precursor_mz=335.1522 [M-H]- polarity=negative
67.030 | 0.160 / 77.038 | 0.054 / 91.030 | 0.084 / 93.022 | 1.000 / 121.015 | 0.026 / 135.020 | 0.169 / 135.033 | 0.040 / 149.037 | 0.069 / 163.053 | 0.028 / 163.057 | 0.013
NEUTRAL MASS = 336.1586
FORMULA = C19H20N4O2
PRECURSOR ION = C19H19N4O2-
RDBE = 12
SMILES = O=C(NCCCn1ccnc1)c1ccc(OCc2ccccc2)nc1
INSTRUMENT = Bruker timsTOF Pro 2
COLLISION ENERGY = 60 eV
CCS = 194.5
